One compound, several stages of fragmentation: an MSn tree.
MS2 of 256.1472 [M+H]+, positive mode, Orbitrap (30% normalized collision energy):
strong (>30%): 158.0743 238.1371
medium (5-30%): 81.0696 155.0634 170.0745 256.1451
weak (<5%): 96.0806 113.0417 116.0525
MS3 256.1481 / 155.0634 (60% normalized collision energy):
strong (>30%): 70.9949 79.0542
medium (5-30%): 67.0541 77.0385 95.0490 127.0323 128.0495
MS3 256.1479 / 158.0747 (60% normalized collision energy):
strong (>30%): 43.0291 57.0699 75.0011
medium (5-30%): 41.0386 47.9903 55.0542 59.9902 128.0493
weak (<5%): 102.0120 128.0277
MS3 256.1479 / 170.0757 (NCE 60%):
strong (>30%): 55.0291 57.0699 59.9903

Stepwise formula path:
C12H22N3OS+, minus C5H11NO gives C7H11N2S+
C12H22N3OS+, minus C6H10O gives C6H12N3S+
C12H22N3OS+, minus C5H10O gives C7H12N3S+
Formula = C12H21N3OS
Smiles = c1(C(C)(C)C)nsc(NCC2(O)CCCC2)n1
